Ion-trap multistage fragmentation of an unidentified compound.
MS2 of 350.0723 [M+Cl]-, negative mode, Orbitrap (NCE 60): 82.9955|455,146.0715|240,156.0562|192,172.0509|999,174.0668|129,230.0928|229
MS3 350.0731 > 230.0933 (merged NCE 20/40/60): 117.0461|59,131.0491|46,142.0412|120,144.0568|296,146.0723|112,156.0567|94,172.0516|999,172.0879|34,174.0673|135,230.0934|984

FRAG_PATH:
C16H17ClN3O2S- -(C4H5ClS)-> C12H12N3O2-
FORMULA	C16H17N3O2S
SMILES	O=C(Cn1c(NCCCO)nc2ccccc21)c1cccs1
